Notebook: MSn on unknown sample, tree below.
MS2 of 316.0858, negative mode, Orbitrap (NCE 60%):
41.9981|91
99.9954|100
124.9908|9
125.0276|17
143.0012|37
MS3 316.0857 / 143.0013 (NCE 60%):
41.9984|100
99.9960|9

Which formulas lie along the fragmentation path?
C16H15ClN3O2-, minus C11H11NO gives C5H4ClN2O-
Adduct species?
[M-H]-
Molecular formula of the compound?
C16H16ClN3O2
SMILES:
O=C1CCC(NC(=O)c2cc(Cl)c[nH]2)C(c2ccccc2)N1
Molecule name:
rac-4-chloro-N-[(2R,3S)-6-oxo-2-phenylpiperidin-3-yl]-1H-pyrrole-2-carboxamide
